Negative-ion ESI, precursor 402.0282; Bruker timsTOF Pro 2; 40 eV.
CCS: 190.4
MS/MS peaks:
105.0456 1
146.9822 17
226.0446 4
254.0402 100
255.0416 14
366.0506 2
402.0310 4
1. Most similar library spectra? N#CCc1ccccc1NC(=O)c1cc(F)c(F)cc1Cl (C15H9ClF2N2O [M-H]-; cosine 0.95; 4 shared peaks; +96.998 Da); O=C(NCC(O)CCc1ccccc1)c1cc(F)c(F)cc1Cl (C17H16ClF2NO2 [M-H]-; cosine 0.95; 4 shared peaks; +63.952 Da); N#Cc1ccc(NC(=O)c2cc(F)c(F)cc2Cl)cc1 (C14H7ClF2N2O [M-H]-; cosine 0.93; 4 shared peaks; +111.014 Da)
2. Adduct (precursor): [M-H]-
3. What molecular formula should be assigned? C19H12ClF2N3OS
4. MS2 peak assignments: 254.0402 C13H8N3OS-; 226.0446 C12H8N3S-; 146.9822 C6H2ClF2-
5. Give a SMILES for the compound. Cc1ccn2c(NC(=O)c3cc(F)c(F)cc3Cl)c(-c3cccs3)nc2c1
